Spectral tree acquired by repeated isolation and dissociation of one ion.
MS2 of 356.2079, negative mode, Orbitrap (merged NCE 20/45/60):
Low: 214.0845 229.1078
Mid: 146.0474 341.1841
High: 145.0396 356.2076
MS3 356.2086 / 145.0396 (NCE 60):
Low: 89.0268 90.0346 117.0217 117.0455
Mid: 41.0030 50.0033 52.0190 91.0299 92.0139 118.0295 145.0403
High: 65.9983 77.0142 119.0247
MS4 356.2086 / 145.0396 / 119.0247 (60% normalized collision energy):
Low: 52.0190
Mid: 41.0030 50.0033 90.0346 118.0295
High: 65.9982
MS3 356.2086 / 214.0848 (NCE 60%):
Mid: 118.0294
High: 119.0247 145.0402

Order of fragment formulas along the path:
C19H26N5O2-, minus C8H16NO gives C11H10N4O-
Which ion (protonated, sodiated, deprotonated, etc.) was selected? [M-H]-
What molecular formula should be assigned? C19H27N5O2
Which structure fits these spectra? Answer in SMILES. COc1ccc2nc(CN3CCN(CC(=O)N4CCCC4)CC3)[nH]c2c1
